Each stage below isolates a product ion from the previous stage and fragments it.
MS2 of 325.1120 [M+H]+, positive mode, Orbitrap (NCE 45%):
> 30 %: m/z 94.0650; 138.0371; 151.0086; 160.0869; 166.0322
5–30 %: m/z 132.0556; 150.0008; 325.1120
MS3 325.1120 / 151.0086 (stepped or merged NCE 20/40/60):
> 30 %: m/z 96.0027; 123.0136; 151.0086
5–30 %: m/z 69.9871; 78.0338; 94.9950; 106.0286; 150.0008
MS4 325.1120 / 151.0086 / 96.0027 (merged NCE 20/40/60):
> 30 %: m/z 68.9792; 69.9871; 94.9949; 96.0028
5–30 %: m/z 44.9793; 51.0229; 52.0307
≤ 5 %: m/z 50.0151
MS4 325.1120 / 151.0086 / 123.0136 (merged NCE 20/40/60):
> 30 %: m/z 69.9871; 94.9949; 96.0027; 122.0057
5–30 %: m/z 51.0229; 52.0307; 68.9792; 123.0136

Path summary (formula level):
C17H17N4OS+, minus C10H12N3 gives C7H5NOS+, minus C2HNO gives C5H4S+
C17H17N4OS+, minus C10H12N3 gives C7H5NOS+, minus CO gives C6H5NS+
Formula: C17H16N4OS
Smiles: CSc1ccccc1NC(=O)c1ccc2nc(C3CC3)cn2n1
